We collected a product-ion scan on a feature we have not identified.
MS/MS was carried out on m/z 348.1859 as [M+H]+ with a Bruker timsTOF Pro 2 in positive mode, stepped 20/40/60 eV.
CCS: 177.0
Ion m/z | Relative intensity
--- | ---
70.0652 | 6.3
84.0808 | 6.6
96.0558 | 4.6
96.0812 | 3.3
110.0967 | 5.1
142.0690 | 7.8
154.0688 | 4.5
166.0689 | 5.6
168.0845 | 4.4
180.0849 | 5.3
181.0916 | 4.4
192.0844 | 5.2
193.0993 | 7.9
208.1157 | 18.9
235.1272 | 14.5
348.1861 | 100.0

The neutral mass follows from [M+H]+ as 348.1859 - 1.0073 = 347.1786 Da.
We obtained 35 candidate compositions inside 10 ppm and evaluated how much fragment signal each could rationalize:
C14H26FN5O2S -1.4 ppm, 96%
C17H25N5OS +1.8 ppm, 96%
C15H30N3O2PS -2.9 ppm, 88%
C14H29N5OS2 -7.9 ppm, 77%
Fragment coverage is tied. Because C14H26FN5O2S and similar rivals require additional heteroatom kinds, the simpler C17H25N5OS is chosen (+1.8 ppm; RDBE 8).
Subformula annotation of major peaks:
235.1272 C13H19N2S+, loss of C4H7N3O
208.1157 C12H18NS+, loss of C5H8N4O
180.0849 C10H14NS+, loss of C7H12N4O
166.0689 C9H12NS+, loss of C8H14N4O
142.0690 C7H12NS+, loss of C10H14N4O
84.0808 C5H10N+, loss of C12H16N4OS; tetrahydropyridinium (piperidine type)
70.0652 C4H8N+, loss of C13H18N4OS
Confirmed: CC(C(=O)N1CCCCC1c1nc(C(C)(C)C)cs1)n1cncn1 (C17H25N5OS).
Be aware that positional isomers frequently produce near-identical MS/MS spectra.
